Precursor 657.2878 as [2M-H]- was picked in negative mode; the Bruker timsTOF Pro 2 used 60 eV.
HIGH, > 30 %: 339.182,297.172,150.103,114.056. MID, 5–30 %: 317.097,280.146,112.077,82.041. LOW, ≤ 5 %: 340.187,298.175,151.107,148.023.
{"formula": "C16H19N5O3", "groups": "amide; lactam; methoxy; benzene ring", "smiles": "COc1ccc(CN2CC(C(=O)Nc3n[nH]c(C)n3)CC2=O)cc1"}
